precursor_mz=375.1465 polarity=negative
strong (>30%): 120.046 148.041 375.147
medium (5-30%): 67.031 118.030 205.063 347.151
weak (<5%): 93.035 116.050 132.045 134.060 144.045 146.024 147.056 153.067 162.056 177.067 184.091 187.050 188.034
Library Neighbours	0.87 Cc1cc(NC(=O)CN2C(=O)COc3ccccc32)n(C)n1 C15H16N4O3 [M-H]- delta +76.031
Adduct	[M-H]-
Candidate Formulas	C21H20N4O3 (+0.6 ppm), C15H26Cl2N6O (-2.0 ppm), C20H24O7 (+4.2 ppm), C21H25FO3S (+7.8 ppm), C18H21F5N2O (-9.6 ppm); 100 CHNOPSFCl formulas within 10 ppm
Formula	C21H20N4O3
Fragments	148.041 C8H6NO2-; 120.046 C7H6NO-; 118.030 C7H4NO-
Smiles	O=C(CN1C(=O)COc2ccccc21)NCc1ccccc1Cn1cccn1
Instrument	Bruker timsTOF Pro 2
Collision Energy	stepped 20/40/60 eV
Ccs	196.2
